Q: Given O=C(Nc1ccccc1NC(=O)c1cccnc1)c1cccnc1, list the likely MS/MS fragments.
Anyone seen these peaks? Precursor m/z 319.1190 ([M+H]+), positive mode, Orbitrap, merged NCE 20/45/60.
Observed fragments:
strong (>30%): 78.0335 [C5H4N+] 106.0285 [C6H4NO+] 319.1188 [C18H15N4O2+]
medium (5-30%): 80.0492 [C5H6N+] 197.0709 [C12H9N2O+] 301.1087 [C18H13N4O+]
weak (<5%): 65.0383 96.0441
